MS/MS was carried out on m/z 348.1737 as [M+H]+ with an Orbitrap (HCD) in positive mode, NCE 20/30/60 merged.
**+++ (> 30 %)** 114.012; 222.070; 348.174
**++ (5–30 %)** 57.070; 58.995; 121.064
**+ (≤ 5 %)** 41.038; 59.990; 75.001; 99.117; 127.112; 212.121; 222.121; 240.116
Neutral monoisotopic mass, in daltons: 347.1667
Which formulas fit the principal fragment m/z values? 222.070 C10H12N3OS+, 121.064 C8H9O+, 114.012 C3H4N3S+
Identify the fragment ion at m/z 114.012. C3H4N3S+
What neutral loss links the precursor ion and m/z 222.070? C8H14O
Provide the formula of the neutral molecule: C18H25N3O2S
Ring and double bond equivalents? 8
Present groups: amide, methoxy, benzene ring
Which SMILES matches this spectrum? CCCCC(CC)C(=O)Nc1nnc(Cc2ccc(OC)cc2)s1
